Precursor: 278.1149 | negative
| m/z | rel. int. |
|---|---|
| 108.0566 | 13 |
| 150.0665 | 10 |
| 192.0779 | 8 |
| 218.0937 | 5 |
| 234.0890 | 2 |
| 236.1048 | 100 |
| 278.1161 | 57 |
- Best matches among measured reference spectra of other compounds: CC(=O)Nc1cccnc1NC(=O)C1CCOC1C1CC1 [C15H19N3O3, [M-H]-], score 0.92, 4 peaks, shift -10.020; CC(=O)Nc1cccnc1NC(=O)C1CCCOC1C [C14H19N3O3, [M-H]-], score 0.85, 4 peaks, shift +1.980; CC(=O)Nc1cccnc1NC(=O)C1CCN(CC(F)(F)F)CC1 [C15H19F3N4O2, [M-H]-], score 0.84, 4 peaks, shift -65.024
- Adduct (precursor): [M-H]-
- Top-ranked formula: C13H17N3O4
- What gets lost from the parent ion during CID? C2H2O (ketene) to 236.1048
- What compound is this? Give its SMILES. CC(=O)Nc1ncccc1NC(=O)C1OCCOC1C
- Which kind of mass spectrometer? Bruker timsTOF Pro 2
- Collision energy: 20 eV
- Collision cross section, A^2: 164.8
